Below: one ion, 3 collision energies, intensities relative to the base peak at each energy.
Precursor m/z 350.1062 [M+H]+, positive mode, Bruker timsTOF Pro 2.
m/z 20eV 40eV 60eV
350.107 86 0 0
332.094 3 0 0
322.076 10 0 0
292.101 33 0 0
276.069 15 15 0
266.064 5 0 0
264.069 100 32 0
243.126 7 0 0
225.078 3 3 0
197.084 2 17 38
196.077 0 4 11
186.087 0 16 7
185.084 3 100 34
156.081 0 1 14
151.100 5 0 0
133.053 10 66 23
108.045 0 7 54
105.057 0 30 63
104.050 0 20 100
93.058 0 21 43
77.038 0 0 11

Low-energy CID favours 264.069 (C13H14NO3S+), whereas high-energy CID favours 104.050 (C7H6N+).
fragments: 322.076 C15H16NO5S+; 292.101 C15H18NO3S+; 276.069 C14H14NO3S+; 264.069 C13H14NO3S+; 196.077 C13H10NO+; 156.081 C11H10N+; 133.053 C8H7NO+; 108.045 C6H6NO+
formula: C17H19NO5S
smiles: CCOCC(=O)Nc1ccc(Oc2ccc(S(C)(=O)=O)cc2)cc1
